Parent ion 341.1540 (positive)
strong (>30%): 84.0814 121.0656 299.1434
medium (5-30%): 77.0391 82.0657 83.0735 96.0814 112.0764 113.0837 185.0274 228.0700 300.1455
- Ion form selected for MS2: [M+H]+
- Best-fit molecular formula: C16H24N2O4S
- What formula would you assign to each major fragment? 299.1434 C14H23N2O3S+, 121.0656 C8H9O+, 84.0814 C5H10N+
- Which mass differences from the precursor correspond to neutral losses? C2H2O (ketene) to 299.1434
- Suggested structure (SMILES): CCOc1cccc(S(=O)(=O)N(C)CC2CCN(C(C)=O)C2)c1
- Instrument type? Bruker timsTOF Pro 2
- Energy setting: 40 eV
- Collision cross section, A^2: 179.1
